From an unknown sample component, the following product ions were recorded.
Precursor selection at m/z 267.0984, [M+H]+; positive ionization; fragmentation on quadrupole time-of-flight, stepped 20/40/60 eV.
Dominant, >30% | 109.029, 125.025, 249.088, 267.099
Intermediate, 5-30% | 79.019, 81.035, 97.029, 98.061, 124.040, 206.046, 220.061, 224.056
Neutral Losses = H2O (water) to 249.088
Formula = C12H14N2O5
Smiles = CN1CC(C(=O)NCc2ccc(C(=O)O)o2)CC1=O
